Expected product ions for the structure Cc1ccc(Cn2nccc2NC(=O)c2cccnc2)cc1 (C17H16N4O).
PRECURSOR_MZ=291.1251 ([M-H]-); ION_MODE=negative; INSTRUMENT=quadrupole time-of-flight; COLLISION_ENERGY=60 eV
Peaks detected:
185.0469:20[C9H5N4O-] 108.0206:100[C4H2N3O-] 78.0350:16[C5H4N-] 65.0139:2[C3HN2-]
CCS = 173.3
